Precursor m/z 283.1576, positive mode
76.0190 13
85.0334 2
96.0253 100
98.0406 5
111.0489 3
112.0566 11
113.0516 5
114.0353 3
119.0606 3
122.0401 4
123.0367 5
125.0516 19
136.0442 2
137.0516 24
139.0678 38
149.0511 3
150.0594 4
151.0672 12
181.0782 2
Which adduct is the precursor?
[M+H]+
Neutral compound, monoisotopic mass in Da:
282.1492
Formula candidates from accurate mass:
C10H20F2N4O3 (-0.1 ppm), C14H23N2O2P (+2.2 ppm), C13H19FN4O2 (+4.0 ppm), C16H18N4O (+8.0 ppm); 18 CHNOPSFCl formulas within 10 ppm
Formula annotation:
C13H19FN4O2
Calculated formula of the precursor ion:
C13H20FN4O2+
Annotated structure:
CN(CC(N)=O)CC1CN(c2ccc(F)cn2)CCO1
Instrument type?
Bruker timsTOF Pro 2
CE:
60 eV
